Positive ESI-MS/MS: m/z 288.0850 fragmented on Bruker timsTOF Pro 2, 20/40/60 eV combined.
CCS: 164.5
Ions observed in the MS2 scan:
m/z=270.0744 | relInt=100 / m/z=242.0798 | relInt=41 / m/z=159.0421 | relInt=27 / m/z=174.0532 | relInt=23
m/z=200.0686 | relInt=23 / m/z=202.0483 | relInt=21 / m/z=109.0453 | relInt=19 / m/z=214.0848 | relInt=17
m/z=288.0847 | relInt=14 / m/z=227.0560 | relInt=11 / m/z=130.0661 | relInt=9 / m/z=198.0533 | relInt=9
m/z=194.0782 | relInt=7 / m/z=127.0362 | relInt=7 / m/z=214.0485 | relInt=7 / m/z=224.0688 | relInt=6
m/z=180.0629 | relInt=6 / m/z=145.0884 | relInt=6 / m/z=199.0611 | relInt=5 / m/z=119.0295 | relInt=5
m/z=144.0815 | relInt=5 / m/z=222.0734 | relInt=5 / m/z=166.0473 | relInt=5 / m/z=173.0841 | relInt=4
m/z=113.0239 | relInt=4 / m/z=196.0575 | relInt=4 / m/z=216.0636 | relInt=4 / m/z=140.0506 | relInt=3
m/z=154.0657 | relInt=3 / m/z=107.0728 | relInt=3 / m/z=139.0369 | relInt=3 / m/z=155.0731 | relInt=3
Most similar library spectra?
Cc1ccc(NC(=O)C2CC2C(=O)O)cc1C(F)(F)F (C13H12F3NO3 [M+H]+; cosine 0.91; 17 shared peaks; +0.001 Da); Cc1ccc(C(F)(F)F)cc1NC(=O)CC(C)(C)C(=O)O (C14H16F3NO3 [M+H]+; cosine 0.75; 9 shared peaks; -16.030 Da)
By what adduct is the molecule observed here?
[M+H]+
Write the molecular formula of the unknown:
C13H12F3NO3
Q: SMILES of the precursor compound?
N(C(=O)C1CC1C(=O)O)c1cccc(C(F)(F)F)c1C
